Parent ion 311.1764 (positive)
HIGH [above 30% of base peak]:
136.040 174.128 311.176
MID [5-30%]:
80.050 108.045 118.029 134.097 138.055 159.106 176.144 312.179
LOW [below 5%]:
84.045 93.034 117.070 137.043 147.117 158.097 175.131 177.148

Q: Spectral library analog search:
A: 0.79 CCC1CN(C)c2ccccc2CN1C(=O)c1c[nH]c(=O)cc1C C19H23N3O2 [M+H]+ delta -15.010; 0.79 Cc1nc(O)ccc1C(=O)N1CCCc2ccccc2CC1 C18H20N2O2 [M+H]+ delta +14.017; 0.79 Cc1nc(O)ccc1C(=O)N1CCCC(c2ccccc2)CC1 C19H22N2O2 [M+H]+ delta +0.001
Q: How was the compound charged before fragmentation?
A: [M+H]+
Q: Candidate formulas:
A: C10H24FN6O2P (+2.9 ppm), C19H22N2O2 (+3.2 ppm), C9H20F2N8O2 (+4.5 ppm), C16H23F5 (-9.2 ppm); 26 CHNOPSFCl formulas within 10 ppm
Q: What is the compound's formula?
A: C19H22N2O2
Q: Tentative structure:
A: Cc1nc(O)ccc1C(=O)N1CCc2cc(C(C)C)ccc2C1
Q: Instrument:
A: Bruker timsTOF Pro 2
Q: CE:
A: stepped 20/40/60 eV
Q: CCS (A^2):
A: 186.2
